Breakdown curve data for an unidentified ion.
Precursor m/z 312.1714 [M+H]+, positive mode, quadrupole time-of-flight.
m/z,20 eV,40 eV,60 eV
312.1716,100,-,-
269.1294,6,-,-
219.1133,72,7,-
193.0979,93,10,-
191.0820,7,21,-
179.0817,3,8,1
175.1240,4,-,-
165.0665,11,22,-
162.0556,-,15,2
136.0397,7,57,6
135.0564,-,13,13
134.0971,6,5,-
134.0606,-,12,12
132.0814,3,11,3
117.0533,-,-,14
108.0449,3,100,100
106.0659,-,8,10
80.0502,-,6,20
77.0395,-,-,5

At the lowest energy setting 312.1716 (C18H22N3O2+) is the base peak; at the highest, 108.0449 (C6H6NO+) is.
1. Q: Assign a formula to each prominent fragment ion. 219.1133 C12H15N2O2+, 193.0979 C10H13N2O2+, 191.0820 C10H11N2O2+, 165.0665 C8H9N2O2+, 162.0556 C9H8NO2+, 136.0397 C7H6NO2+, 135.0564 C7H7N2O+, 132.0814 C9H10N+
2. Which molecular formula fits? C18H21N3O2
3. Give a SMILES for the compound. Cc1cc(O)nc(C(=O)N2CCCN(c3ccccc3)CC2)c1
